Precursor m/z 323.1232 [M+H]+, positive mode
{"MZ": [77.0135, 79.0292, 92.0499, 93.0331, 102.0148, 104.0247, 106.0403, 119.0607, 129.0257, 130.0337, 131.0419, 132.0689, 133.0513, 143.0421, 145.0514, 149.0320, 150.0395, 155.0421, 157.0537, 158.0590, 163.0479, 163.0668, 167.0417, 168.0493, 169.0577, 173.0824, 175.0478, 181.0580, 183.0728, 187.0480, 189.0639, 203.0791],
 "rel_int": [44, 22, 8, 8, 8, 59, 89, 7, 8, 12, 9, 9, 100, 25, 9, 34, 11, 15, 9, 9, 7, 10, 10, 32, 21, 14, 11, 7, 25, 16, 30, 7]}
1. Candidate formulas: C10H19ClN6O4 (+0.9 ppm), C14H13F3N6 (+1.7 ppm), C15H18N2O6 (-1.7 ppm); 60 CHNOPSFCl formulas within 10 ppm
2. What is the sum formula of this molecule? C14H13F3N6
3. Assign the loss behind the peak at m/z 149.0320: C9H10N4
4. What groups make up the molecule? nitrile; imidazole; trifluoromethyl
5. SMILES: N#Cc1cnc(NCC2CCc3nc(C(F)(F)F)cn3C2)cn1
6. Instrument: Bruker timsTOF Pro 2
7. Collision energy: 60 eV
8. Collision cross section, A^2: 176.8
